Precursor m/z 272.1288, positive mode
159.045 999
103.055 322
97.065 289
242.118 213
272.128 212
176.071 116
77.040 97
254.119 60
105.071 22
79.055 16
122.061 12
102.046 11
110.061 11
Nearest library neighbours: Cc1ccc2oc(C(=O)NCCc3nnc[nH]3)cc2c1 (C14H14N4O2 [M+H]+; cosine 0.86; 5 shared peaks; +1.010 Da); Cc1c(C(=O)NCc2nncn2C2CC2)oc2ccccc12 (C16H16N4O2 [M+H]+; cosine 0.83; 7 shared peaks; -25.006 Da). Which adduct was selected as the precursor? [M+H-H2O]+. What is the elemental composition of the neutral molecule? C16H19NO4. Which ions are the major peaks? 254.119 C16H16NO2+, 242.118 C15H16NO2+, 176.071 C10H10NO2+, 159.045 C10H7O2+, 103.055 C8H7+, 97.065 C6H9O+, 77.040 C6H5+. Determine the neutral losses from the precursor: H2O (water) to 254.119, CH2O (formaldehyde) to 242.118. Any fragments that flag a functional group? 77.040 = phenyl. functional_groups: amide; alcohol; benzene ring; furan. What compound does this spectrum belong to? N-[(4-hydroxyoxan-4-yl)methyl]-5-methyl-1-benzofuran-2-carboxamide. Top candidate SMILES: C(NC(=O)c1cc2cc(C)ccc2o1)C1(O)CCOCC1. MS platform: Bruker timsTOF Pro 2. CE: stepped 20/40/60 eV. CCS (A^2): 170.4.
